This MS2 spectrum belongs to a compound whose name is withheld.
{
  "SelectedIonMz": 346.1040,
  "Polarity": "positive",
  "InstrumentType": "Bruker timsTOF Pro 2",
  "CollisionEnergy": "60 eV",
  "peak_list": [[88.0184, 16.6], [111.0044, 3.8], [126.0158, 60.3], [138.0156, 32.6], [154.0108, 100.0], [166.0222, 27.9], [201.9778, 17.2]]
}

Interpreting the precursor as [M+H]+ gives M = 346.1040 - 1.0073, i.e. 345.0967 Da.
Mass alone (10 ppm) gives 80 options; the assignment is C14H17F2N3O3S, error +2.5 ppm, RDBE 7.
Main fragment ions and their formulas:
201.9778 C7H2F2NO2S+, loss of C7H16N2O
138.0156 C7H2F2N+, loss of C7H16N2O3S
111.0044 C6HF2+, loss of C8H17N3O3S
Likely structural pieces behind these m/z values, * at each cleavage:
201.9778 *S(=O)(=O)c1c(F)cc(C#N)cc1F
138.0156 *c1c(F)cc(C#N)cc1F
111.0044 *c1cc(F)c(*)c(F)c1
We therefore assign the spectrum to CCN(CC(=O)NC(C)C)S(=O)(=O)c1c(F)cc(C#N)cc1F, a compound of formula C14H17F2N3O3S.
